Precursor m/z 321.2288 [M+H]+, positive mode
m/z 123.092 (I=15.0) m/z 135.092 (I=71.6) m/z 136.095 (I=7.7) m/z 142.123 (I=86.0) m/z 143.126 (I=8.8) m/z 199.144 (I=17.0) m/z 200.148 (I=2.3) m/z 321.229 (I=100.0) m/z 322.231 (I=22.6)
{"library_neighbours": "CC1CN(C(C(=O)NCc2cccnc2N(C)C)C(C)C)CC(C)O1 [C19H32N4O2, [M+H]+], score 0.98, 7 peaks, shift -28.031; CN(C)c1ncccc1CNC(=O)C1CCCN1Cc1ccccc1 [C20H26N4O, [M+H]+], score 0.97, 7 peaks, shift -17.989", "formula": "C17H28N4O2", "precursor_ion": "C17H29N4O2+", "groups": "amide, tertiary amine, pyridine, morpholine", "smiles": "CCCCN1CCOCC1C(=O)NCc1cccnc1N(C)C", "instrument": "Bruker timsTOF Pro 2", "collision_energy": "20 eV", "ccs": "178.1"}
